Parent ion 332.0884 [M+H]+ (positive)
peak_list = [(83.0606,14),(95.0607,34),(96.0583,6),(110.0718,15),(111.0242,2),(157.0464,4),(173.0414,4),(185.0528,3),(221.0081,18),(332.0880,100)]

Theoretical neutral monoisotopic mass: 331.0802. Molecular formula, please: C13H15F2N3O3S. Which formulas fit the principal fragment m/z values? 221.0081 C8H7F2O3S+; 157.0464 C8H7F2O+; 110.0718 C5H8N3+; 95.0607 C5H7N2+; 83.0606 C4H7N2+. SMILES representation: Cn1nccc1CNS(=O)(=O)c1ccc(OCC(F)F)cc1. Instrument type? Bruker timsTOF Pro 2. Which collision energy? 20/40/60 eV combined. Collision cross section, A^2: 177.4.
